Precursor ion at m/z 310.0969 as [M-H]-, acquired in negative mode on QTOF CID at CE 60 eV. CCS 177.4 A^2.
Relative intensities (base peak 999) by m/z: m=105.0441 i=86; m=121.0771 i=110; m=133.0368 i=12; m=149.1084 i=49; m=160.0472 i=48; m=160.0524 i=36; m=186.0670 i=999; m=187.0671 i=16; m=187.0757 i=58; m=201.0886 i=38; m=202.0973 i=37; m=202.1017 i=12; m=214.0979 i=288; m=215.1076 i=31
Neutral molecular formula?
C14H18ClN3O3
Tentative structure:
CC(C)c1ncc(Cl)c(C(=O)NC2(C(=O)O)CCCC2)n1
